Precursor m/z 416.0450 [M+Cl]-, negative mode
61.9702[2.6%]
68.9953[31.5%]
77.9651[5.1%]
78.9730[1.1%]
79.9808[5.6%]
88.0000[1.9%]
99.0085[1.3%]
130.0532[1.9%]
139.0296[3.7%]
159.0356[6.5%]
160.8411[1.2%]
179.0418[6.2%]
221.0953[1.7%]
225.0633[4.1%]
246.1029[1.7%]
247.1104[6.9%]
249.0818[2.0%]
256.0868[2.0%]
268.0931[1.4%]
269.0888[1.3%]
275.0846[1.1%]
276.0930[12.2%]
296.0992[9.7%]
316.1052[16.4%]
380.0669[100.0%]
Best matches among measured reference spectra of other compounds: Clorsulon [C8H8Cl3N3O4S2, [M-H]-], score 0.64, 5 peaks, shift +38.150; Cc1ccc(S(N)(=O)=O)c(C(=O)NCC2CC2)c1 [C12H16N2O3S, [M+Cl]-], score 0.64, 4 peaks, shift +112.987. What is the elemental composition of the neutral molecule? C17H14F3N3O2S. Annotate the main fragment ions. 380.0669 C17H13F3N3O2S-; 79.9808 H2NO2S-; 68.9953 CF3-. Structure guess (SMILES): Cc1ccc(-c2cc(C(F)(F)F)nn2-c2ccc(S(N)(=O)=O)cc2)cc1. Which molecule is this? celecoxib. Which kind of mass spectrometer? Orbitrap ID-X, MSn scans merged into one pseudo-MS2. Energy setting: stepped or merged NCE 15/20/40/60.
